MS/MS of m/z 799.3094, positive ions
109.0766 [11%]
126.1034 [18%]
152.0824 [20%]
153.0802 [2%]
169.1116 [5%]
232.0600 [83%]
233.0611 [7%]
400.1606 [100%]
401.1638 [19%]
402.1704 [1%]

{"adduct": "[2M+H]+", "formula": "C20H22FN5OS", "precursor_ion": "C40H45F2N10O2S2+", "smiles": "N(C(=O)NC(C)c1nccn1C)C1CCCc2nc(-c3ccc(F)cc3)sc21", "instrument": "Bruker timsTOF Pro 2", "collision_energy": "stepped 20/40/60 eV", "ccs": "271.9"}
